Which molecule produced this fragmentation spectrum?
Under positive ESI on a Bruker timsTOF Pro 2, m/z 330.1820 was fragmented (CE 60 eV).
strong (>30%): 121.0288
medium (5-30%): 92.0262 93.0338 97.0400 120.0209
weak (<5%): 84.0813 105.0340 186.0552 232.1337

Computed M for [M+H]+: 330.1820 - 1.0073 = 329.1747
Q: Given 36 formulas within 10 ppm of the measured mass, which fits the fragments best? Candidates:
C11H23N9OS +0.3 ppm, 100%
C18H23N3O3 +2.4 ppm, 100%
C13H24ClN7O +5.0 ppm, 100%
C13H21F2N7O -8.6 ppm, 100%
Candidate C18H23N3O3 preferred (+2.4 ppm, RDBE 9); candidates such as C11H23N9OS achieve the same coverage only with more heteroatom kinds.
Breaking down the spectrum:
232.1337 C14H18NO2+, loss of C4H6N2O
121.0288 C7H5O2+, loss of C11H19N3O
97.0400 C4H5N2O+, loss of C14H19NO2
93.0338 C6H5O+, loss of C12H19N3O2
Thus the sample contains 3-ethyl-1-{2-[(5-methyl-1,2,4-oxadiazol-3-yl)methoxy]benzoyl}piperidine (C18H23N3O3), drawn as CCC1CCCN(C(=O)c2ccccc2OCc2noc(C)n2)C1.
